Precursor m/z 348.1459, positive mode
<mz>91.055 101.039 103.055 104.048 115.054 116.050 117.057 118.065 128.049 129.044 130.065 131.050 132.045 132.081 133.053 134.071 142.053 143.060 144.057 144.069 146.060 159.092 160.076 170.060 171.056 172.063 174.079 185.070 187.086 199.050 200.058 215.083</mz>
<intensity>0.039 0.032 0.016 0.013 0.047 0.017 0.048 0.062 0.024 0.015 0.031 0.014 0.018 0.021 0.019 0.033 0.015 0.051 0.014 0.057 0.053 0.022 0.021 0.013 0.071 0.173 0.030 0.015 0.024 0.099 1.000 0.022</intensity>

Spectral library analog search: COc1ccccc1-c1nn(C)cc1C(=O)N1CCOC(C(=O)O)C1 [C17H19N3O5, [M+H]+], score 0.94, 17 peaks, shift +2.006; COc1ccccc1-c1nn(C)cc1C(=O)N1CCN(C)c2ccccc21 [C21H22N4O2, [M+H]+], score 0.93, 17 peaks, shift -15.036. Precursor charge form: [M+H]+. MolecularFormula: C19H17N5O2. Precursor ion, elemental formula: C19H18N5O2+. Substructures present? amide, methoxy, benzene ring, pyrazole. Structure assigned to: N-(1H-indazol-7-yl)-3-(2-methoxyphenyl)-1-methyl-1H-pyrazole-4-carboxamide. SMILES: COc1ccccc1-c1nn(C)cc1C(=O)Nc1cccc2cn[nH]c12. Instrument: Bruker timsTOF Pro 2. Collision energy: 60 eV. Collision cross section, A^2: 189.8.
